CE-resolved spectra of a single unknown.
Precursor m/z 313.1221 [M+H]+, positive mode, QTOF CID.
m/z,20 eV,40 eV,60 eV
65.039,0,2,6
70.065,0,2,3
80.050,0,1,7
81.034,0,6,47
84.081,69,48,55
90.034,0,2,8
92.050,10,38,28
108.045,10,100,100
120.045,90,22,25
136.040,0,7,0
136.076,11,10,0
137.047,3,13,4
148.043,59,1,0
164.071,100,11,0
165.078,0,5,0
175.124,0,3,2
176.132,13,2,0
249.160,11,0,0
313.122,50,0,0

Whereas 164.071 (C9H10NO2+) is the most intense fragment under gentle conditions, 108.045 (C6H6NO+) prevails under harsh ones.
Question: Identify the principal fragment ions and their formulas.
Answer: 164.071 C9H10NO2+; 148.043 C5H10NO2S+; 137.047 C7H7NO2+; 136.076 C8H10NO+; 120.045 C7H6NO+; 108.045 C6H6NO+; 92.050 C6H6N+; 84.081 C5H10N+
Question: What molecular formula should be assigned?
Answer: C14H20N2O4S
Question: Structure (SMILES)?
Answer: CCOC(=O)c1ccc(NS(=O)(=O)N2CCCCC2)cc1
